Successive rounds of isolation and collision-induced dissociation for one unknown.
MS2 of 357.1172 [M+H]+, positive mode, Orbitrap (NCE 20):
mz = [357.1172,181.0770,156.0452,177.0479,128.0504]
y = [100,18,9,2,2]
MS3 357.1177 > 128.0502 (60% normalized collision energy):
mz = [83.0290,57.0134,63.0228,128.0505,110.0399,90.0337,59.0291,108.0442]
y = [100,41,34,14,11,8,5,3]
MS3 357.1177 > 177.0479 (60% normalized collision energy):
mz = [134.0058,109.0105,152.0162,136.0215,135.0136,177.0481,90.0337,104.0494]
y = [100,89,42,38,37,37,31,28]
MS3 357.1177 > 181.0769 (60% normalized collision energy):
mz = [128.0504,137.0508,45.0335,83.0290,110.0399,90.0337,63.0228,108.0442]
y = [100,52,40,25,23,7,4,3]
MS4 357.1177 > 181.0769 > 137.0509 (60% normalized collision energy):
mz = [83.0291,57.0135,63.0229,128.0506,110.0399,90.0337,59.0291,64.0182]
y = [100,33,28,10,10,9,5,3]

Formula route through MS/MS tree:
C18H18FN4OS+ -(C9H9FN2O)-> C9H9N2S+
C18H18FN4OS+ -(C9H8N2S)-> C9H10FN2O+ -(C2H4O)-> C7H6FN2+
Give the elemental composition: C18H17FN4OS
Which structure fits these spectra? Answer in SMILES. Cc1cc(F)cnc1C(=O)N1CCN(c2nsc3ccccc23)CC1
